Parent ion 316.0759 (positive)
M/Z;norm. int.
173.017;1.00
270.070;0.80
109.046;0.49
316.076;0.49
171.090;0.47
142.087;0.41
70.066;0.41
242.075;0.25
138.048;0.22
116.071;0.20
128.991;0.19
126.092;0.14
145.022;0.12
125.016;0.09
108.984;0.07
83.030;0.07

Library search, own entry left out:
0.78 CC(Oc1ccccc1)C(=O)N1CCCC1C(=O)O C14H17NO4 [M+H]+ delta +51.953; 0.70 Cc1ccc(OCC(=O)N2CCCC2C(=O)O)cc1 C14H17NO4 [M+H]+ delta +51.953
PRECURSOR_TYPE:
[M+H]+
Which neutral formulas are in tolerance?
C8H19ClN5O2PS (+0.2 ppm), C9H12F3N3O6 (+2.6 ppm), C14H15ClFNO4 (+4.0 ppm); 62 CHNOPSFCl formulas within 10 ppm
What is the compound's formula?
C14H15ClFNO4
Identify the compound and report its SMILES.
CC(Oc1ccc(F)cc1Cl)C(=O)N1CCCC1C(=O)O
Instrument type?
Bruker timsTOF Pro 2
Which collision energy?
20/40/60 eV combined
Collision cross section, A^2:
165.7
